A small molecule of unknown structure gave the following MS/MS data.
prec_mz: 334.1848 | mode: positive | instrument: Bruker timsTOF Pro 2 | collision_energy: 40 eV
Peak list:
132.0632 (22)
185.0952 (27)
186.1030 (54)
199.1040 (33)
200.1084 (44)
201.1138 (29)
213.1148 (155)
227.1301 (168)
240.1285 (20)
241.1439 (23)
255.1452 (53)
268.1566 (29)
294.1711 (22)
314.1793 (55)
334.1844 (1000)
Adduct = [M+H]+
Formula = C17H21F2N5
Smiles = C(C)c1cc(N2CCN(CC(F)F)CC2)nc(-c2ccncc2)n1
